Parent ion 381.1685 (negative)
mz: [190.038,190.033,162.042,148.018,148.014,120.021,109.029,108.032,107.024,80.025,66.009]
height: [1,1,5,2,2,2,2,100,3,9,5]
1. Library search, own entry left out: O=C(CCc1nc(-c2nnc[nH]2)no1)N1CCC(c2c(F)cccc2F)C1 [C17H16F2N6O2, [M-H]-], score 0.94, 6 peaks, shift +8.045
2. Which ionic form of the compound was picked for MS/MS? [M-H]-
3. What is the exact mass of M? 382.1753
4. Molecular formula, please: C19H22N6O3
5. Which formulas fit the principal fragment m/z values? 162.042 C6H4N5O-; 108.032 C3H2N5-; 66.009 C2N3-
6. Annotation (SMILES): COc1cccc(C2CCN(C(=O)CCc3nc(-c4nnc[nH]4)no3)CC2)c1
7. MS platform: Bruker timsTOF Pro 2
8. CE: 60 eV
9. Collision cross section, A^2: 189.1
